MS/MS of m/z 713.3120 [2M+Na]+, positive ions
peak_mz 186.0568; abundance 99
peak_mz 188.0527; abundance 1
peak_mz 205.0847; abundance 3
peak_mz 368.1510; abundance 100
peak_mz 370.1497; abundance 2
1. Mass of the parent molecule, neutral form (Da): 345.1610
2. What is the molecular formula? C16H27NO5S
3. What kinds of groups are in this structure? carboxylic acid, amide, sulfone, pyrrolidine
4. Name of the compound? 2-(1-{2-[(2R)-2-(methanesulfonylmethyl)pyrrolidin-1-yl]-2-oxoethyl}cyclohexyl)acetic acid
5. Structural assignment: CS(=O)(=O)CC1CCCN1C(=O)CC1(CC(=O)O)CCCCC1
6. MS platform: Bruker timsTOF Pro 2
7. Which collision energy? 60 eV
8. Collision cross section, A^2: 252.9
